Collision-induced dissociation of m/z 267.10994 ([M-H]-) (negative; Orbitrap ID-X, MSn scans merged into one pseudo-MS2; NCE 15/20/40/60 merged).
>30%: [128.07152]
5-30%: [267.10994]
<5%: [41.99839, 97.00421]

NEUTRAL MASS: 268.1172
FORMULA: C11H16N4O4
SMILES: Cc1noc(CNC(=O)N2CCCC(C(=O)O)C2)n1
